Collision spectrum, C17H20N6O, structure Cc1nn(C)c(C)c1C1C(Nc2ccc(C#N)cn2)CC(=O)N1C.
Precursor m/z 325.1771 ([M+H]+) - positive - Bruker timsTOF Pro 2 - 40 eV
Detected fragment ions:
Ion m/z  Intensity  Annotation
184.0514  100.0  C10H6N3O+
156.0565  97.4  C9H6N3+
96.0447  77.5  C5H6NO+
266.1403  72.3  C15H16N5+
123.0922  60.1  C7H11N2+
147.0924  49.3  C9H11N2+
173.0821  32.5  C9H9N4+
294.1351  29.1  C16H16N5O+
187.0994  26.0  C10H11N4+
158.0718  22.7  C9H8N3+
178.1341  22.5  C10H16N3+
206.1287  20.3  C11H16N3O+
170.0713  18.7  C10H8N3+
132.0560  18.6  C7H6N3+
215.0932  17.8  C11H11N4O+
146.0714  17.5  C8H8N3+
Ion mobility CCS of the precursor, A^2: 182.9
